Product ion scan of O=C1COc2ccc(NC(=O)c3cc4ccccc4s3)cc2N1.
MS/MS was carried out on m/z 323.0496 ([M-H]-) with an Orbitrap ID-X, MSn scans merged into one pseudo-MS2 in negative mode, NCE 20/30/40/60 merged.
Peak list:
-----
41.9984[0.15] (CNO-)
56.9803[0.26]
78.0349[0.09] (C5H4N-)
91.0302[0.03] (C5H3N2-)
103.0302[0.11] (C6H3N2-)
105.0459[0.12] (C6H5N2-)
106.0299[0.03] (C6H4NO-)
133.0116[0.53] (C8H5S-)
134.0248[0.05] (C7H4NO2-)
159.0200[0.19] (C8H3N2O2-)
161.0356[0.69] (C8H5N2O2-)
189.0303[1.00] (C9H5N2O3-)
281.0388[0.04] (C15H9N2O2S-)
323.0489[0.22] (C17H11N2O3S-)
-----
